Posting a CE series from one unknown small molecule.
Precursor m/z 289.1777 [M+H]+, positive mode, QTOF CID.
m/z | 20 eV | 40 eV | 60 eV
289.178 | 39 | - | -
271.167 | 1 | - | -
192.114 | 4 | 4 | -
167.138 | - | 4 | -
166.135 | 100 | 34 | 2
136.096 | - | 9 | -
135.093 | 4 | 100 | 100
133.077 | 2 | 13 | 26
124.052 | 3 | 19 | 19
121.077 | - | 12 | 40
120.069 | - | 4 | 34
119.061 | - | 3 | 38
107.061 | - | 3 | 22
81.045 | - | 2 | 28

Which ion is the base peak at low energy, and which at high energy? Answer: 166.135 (C9H16N3+) and 135.093 (C8H11N2+), respectively.
Fragmentation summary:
166.135 C9H16N3+; 135.093 C8H11N2+; 133.077 C8H9N2+; 124.052 C5H6N3O+; 121.077 C7H9N2+; 120.069 C7H8N2+; 119.061 C7H7N2+; 107.061 C6H7N2+
Formula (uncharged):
C14H20N6O
Which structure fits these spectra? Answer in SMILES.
C1Cn2ccnc2CC1CN(C)C(=O)Nc1ccn(C)n1
